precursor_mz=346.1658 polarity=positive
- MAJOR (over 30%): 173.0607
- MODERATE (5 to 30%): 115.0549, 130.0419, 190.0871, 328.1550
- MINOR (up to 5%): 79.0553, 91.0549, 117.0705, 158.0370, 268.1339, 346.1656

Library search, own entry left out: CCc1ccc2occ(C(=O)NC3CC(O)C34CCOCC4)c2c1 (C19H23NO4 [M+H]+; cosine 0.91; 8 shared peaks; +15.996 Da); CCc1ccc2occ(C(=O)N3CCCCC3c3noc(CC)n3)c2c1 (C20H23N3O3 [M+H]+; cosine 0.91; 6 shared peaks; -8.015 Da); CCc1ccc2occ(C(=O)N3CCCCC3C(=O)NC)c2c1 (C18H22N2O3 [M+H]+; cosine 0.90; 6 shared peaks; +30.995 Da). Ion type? [M+H]+. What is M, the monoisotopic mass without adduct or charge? 345.1576. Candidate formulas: C19H23NO5 (+2.6 ppm), C17H20FN5O2 (-4.6 ppm), C16H27NO5S (-7.2 ppm), C12H23F4N5S (-7.3 ppm), C9H27N7O3S2 (-9.1 ppm); 48 CHNOPSFCl formulas within 10 ppm. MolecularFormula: C19H23NO5. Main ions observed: 328.1550 C19H22NO4+, 268.1339 C17H18NO2+, 190.0871 C11H12NO2+, 173.0607 C11H9O2+, 130.0419 C9H6O+, 115.0549 C9H7+, 91.0549 C7H7+, 79.0553 C6H7+. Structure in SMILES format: CCc1ccc2occ(C(=O)NCC3CC(C(=O)OC)CC3O)c2c1. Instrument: Bruker timsTOF Pro 2. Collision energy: 20/40/60 eV combined. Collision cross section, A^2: 187.7.
